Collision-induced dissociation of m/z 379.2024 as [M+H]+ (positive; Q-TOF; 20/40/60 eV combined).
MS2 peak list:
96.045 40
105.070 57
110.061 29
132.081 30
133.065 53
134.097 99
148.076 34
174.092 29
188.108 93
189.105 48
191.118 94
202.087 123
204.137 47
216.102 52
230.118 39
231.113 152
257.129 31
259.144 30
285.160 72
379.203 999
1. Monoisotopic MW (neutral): 378.1943
2. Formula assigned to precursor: C23H27N2O3+
3. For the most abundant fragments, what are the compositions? 231.113 C13H15N2O2+, 202.087 C12H12NO2+, 134.097 C9H12N+
4. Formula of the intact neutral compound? C23H26N2O3
5. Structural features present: imide; phenol; tertiary amine; benzene ring; piperidine
6. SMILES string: Cc1cccc(C)c1N1C(=O)CC(N2CCC(c3ccc(O)cc3)CC2)C1=O
